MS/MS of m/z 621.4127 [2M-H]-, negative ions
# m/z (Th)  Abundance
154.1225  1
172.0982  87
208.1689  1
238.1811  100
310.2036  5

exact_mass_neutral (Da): 311.2097. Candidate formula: C17H29NO4. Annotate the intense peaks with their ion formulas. 310.2036 C17H28NO4-, 238.1811 C14H24NO2-, 172.0982 C8H14NO3-. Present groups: carboxylic acid, amide. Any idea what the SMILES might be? CC1CCCC(CC(=O)N(CCC(=O)O)C2CCOCC2)C1. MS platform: Bruker timsTOF Pro 2. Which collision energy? 60 eV. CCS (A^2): 259.9.
